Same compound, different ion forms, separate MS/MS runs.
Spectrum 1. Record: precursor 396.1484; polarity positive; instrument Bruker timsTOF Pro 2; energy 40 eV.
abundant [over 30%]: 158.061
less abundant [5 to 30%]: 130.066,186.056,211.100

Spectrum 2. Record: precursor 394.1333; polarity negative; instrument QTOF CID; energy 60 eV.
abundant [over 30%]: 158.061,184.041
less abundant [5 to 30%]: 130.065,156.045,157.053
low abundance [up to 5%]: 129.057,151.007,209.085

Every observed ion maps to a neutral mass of 395.1411 from 396.1484 as [M+H]+, 395.1406 from 394.1333 as [M-H]-.
- Anyone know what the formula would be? C22H22ClN3O2
- Assign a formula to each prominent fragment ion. from the [M-H]- precursor, 184.041 C11H6NO2-, 158.061 C10H8NO-, 156.045 C10H6NO-, 151.007 C7H4ClN2-, 130.065 C9H8N-
- Elucidated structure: O=C(Cc1cc2ccccc2[nH]c1=O)Nc1cc(Cl)ccc1N1CCCCC1
